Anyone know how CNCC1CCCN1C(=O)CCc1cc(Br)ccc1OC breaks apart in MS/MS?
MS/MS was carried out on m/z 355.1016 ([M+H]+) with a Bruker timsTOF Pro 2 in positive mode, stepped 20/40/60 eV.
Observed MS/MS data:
84.0811	124	C5H10N+
90.0463	48	C7H6+
92.0620	26	C7H8+
125.0839	40	C7H11NO+
168.9651	328	C7H6Br+
170.9810	34	C7H8Br+
198.9757	334	C8H8BrO+
212.9918	31	C9H10BrO+
309.0368	27	C14H16BrNO2+
324.0600	999	C15H19BrNO2+
355.1018	599	C16H24BrN2O2+
CCS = 166.7
